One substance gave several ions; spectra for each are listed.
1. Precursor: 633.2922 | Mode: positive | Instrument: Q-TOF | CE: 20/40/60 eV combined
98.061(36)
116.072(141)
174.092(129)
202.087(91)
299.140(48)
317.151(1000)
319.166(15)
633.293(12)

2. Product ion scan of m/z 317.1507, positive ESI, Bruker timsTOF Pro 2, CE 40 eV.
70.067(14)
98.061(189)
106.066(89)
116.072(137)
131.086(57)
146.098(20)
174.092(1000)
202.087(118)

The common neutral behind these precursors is 316.1425 from 633.2922 as [2M+H]+; 316.1434 from 317.1507 as [M+H]+.
Which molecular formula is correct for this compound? C17H20N2O4. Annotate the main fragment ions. from the [2M+H]+ precursor, 317.151 C17H21N2O4+; 299.140 C17H19N2O3+; 202.087 C12H12NO2+; 174.092 C11H12NO+; 116.072 C5H10NO2+. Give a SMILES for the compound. C1CCC(=O)N1c1ccc(CC(=O)N2CCC(C(=O)O)C2)cc1.
